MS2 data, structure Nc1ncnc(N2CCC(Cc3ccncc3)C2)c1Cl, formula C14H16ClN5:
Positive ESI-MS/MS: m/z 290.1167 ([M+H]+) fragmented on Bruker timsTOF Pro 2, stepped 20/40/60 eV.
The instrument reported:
290.1165 (I=1.000) 157.0275 (I=0.412) 146.0965 (I=0.369) 130.0656 (I=0.271) 118.0649 (I=0.149) 145.0279 (I=0.135) 197.0597 (I=0.128) 144.0795 (I=0.120) 131.0739 (I=0.113) 117.0575 (I=0.101) 100.9906 (I=0.069) 80.0492 (I=0.058) 91.0540 (I=0.057) 106.0662 (I=0.054) 93.0577 (I=0.046) 92.0496 (I=0.038) 128.0639 (I=0.023)
CCS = 162.3
